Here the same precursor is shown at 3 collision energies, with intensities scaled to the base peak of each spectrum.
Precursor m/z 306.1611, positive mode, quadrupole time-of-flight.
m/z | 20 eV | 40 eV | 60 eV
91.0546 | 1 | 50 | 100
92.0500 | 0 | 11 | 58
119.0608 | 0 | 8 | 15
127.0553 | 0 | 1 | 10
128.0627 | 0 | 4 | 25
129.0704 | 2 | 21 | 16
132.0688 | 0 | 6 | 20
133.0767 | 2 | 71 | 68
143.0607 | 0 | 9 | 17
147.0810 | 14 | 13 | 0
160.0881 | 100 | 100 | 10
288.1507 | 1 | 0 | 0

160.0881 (C9H10N3+) is most intense at low collision energy but is overtaken by 91.0546 (C7H7+) at high collision energy.
Selected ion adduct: [M+H]+. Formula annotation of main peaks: 160.0881 C9H10N3+, 147.0810 C10H11O+, 143.0607 C9H7N2+, 129.0704 C10H9+, 128.0627 C10H8+, 127.0553 C10H7+, 92.0500 C6H6N+, 91.0546 C7H7+. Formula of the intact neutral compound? C19H19N3O. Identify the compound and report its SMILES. C(=O)(CCCc1ccccc1)Nc1ccccc1-n1cccn1.
